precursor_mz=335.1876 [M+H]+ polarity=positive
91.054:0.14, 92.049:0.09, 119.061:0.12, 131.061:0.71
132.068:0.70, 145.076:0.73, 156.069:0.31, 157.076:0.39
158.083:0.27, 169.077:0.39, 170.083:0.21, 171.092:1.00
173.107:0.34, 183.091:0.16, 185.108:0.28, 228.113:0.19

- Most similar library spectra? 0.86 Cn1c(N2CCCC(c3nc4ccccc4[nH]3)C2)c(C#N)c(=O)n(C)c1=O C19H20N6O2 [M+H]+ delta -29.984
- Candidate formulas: C20H22N4O (+2.9 ppm), C10H20F2N10O (+4.1 ppm), C15H22F4N4 (+6.8 ppm); 31 CHNOPSFCl formulas within 10 ppm
- Suggest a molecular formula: C20H22N4O
- Translate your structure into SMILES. Cc1cccc(NC(=O)N2CCCC(c3nc4ccccc4[nH]3)C2)c1
- Instrument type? Bruker timsTOF Pro 2
- Collision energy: 60 eV
- Collision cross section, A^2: 184.2
